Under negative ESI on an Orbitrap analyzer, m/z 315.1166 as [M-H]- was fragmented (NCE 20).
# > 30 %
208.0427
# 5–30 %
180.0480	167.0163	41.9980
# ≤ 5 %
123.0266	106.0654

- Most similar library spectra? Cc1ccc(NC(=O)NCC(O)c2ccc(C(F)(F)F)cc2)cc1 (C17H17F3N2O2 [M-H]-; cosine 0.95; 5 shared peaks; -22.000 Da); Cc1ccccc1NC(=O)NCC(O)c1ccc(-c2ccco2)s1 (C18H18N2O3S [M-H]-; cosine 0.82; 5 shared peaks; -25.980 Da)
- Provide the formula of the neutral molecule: C17H20N2O2S
- Main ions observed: 208.0427 C10H10NO2S-; 180.0480 C9H10NOS-; 123.0266 C7H7S-; 106.0654 C7H8N-; 41.9980 CNO-
- What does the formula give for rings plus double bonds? 9
- Can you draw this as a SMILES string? CSc1ccc(C(O)CNC(=O)Nc2ccccc2C)cc1
